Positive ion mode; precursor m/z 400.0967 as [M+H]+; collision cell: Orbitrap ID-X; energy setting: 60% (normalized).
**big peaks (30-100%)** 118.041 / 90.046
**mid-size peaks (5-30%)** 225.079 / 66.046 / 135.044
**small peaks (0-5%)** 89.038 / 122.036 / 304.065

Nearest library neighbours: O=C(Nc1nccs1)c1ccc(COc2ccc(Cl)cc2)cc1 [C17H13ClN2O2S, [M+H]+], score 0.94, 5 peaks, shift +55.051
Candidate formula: C19H17N3O5S
Top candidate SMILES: CS(=O)(=O)c1cc(NC(=O)c2ccc(Cn3cccn3)cc2)cc(C(=O)O)c1
